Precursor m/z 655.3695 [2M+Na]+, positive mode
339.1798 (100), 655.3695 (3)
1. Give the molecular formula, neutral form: C17H24N4O2
2. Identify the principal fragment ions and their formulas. 339.1798 C17H24N4NaO2+
3. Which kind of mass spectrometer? Bruker timsTOF Pro 2
4. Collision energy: 20 eV
5. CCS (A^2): 254.6
